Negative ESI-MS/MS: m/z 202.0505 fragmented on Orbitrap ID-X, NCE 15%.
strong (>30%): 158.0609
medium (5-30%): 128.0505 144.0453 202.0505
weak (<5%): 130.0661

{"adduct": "[M-H]-", "neutral_mass": "203.0582", "precursor_ion": "C11H8NO3-", "fragments": "158.0609 C10H8NO-, 144.0453 C9H6NO-, 130.0661 C9H8N-, 128.0505 C9H6N-", "neutral_losses": "CO2 (carbon dioxide) to 158.0609", "formula": "C11H9NO3", "rdbe": "8", "class": "Quinoline carboxylic acids", "groups": "carboxylic acid; methoxy; benzene ring; pyridine", "smiles": "COc1ccc2nccc(C(=O)O)c2c1", "name": "Quininic acid", "reported_from": "Abutilon theophrasti"}
